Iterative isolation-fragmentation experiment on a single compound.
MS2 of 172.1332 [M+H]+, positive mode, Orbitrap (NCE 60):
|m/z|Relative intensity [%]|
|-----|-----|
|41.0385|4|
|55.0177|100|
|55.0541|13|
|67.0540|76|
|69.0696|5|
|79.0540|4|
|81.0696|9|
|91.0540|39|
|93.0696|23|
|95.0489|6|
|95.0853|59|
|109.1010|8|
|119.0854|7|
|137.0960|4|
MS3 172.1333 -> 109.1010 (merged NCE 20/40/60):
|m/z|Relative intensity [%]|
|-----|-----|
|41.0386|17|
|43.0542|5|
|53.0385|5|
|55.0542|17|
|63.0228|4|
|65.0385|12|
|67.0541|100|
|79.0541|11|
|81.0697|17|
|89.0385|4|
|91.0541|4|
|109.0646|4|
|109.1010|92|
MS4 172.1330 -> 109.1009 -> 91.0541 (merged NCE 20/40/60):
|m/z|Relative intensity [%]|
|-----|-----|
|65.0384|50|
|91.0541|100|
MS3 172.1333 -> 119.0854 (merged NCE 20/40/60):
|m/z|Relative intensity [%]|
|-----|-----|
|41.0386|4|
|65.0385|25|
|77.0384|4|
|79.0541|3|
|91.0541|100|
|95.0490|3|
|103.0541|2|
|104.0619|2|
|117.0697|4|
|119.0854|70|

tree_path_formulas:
C9H18NO2+ -(CH5NO2)-> C8H13+ -(CH6)-> C7H7+
C9H18NO2+ -(H7NO2)-> C9H11+
{"formula": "C9H17NO2", "class": "Organic acids and derivatives > Carboxylic acids and derivatives > Amino acids, peptides, and analogues", "smiles": "C1CCCCC1(CN)CC(=O)O", "name": "gabapentin"}
